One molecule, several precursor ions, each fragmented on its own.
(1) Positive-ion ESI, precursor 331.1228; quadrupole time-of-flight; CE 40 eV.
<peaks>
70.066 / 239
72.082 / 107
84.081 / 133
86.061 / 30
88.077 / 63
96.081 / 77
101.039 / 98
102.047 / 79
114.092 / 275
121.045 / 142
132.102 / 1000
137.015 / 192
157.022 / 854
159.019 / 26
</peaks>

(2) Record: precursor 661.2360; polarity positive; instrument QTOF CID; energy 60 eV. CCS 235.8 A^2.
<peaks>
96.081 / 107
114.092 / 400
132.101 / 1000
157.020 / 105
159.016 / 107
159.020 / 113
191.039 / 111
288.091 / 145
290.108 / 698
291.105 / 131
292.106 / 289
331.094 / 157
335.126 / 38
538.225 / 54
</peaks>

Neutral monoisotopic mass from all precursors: 330.1155 from 331.1228 as [M+H]+, 330.1144 from 661.2360 as [2M+H]+.
formula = C15H20ClFN2O3
fragments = from the [M+H]+ precursor, 157.022 C8H7ClF+; 137.015 C8H6Cl+; 132.102 C6H14NO2+; 114.092 C6H12NO+; 70.066 C4H8N+
smiles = CC1CN(C(=O)NC(C)c2c(F)cccc2Cl)CC(CO)O1
